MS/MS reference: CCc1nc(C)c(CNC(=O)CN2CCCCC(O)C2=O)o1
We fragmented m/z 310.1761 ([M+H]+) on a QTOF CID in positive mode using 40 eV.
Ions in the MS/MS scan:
**30-100%** 114.0918 [C6H12NO+] / 124.0762 [C7H10NO+]
**5-30%** 142.0870 [C7H12NO2+]
**0-5%** 85.0652 [C5H9O+] / 112.0762 [C6H10NO+] / 170.0818 [C8H12NO3+]
Ion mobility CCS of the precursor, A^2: 166.0
